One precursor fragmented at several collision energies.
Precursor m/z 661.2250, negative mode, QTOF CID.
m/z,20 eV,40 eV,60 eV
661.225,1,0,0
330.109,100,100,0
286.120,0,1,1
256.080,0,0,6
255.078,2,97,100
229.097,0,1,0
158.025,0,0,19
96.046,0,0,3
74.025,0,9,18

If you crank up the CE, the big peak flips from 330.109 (C16H16N3O5-) to 255.078 (C14H11N2O3-).
Question: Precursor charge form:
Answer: [2M-H]-
Question: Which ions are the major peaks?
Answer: 330.109 C16H16N3O5-; 255.078 C14H11N2O3-; 158.025 C9H4NO2-; 74.025 C2H4NO2-
Question: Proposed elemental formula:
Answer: C16H17N3O5
Question: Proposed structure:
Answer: Cc1nc(C)c(C(=O)Nc2ccc(CC(=O)NCC(=O)O)cc2)o1
Question: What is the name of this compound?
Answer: 2-{2-[4-(2,4-dimethyl-1,3-oxazole-5-amido)phenyl]acetamido}acetic acid
